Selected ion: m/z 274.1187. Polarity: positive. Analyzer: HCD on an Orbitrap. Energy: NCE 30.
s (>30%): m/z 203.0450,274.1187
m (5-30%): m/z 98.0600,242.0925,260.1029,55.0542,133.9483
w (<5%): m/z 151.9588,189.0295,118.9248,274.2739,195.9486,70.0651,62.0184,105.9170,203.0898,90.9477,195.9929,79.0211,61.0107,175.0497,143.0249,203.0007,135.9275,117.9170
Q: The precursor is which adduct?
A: [M+H]+
Q: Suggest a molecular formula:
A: C14H15N3O3
Q: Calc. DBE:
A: 9
Q: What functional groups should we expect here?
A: ester, amide, methoxy, benzene ring, pyrrolidine, pyrazole
Q: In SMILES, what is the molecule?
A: COC(=O)c1n[nH]c2ccc(C(=O)N3CCCC3)cc12
